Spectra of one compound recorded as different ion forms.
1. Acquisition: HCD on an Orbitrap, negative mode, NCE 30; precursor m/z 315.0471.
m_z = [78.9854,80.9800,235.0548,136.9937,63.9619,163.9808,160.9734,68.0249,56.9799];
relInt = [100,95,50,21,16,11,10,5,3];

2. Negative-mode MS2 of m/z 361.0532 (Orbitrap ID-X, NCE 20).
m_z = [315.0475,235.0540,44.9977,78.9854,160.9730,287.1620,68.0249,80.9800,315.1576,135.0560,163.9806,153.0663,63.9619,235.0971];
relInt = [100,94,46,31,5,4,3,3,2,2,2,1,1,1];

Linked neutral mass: 316.0544 from 315.0471 as [M-H]-; 316.0550 from 361.0532 as [M+HCOO]-
Which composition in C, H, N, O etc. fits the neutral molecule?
C12H16N2O4S2
Peak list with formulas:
from the [M+HCOO]- precursor, 315.0475 C12H15N2O4S2-, 235.0540 C11H11N2O2S-, 160.9730 C5H5O2S2-, 78.9854 CH3O2S-
Please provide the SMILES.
CS(=O)(=O)c1cc(C(=O)NCC(=O)N2CCCC2)cs1
